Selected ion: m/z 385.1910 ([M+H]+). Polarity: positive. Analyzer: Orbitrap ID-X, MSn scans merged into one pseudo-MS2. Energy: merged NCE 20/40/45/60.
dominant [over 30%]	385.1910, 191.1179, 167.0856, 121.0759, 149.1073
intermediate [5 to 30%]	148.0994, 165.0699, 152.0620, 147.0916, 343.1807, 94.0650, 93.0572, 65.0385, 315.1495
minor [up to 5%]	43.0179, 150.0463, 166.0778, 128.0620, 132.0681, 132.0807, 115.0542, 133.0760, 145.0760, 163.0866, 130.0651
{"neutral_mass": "384.1838", "formula": "C25H24N2O2", "rdbe": "15", "groups": "amide, benzene ring", "smiles": "c1ccc(-c2ccc(CC(=O)Nc3ccc4c(c3)CCCN4C(C)=O)cc2)cc1"}
